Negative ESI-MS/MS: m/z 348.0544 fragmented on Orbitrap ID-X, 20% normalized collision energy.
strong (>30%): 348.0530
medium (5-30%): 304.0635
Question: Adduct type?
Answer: [M-H]-
Question: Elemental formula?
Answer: C19H12ClN3O2
Question: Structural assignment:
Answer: O=C(O)c1ccc2c(c1)nc(Nc1cccc(Cl)c1)c1ccncc12
Question: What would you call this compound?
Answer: Silmitasertib
